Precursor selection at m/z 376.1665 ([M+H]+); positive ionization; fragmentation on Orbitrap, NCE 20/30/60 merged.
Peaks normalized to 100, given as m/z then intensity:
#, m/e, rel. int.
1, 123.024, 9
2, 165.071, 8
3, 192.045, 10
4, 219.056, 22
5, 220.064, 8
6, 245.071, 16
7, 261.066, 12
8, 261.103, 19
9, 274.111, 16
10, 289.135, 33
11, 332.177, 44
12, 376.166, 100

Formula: C19H22FN3O4
Groups: carboxylic acid, methoxy, secondary amine, aniline nitrogen, benzene ring, pyridine, piperazine
Name: Gatifloxacin
Smiles: COc1c(N2CCNC(C)C2)c(F)cc2c(=O)c(C(=O)O)cn(C3CC3)c12
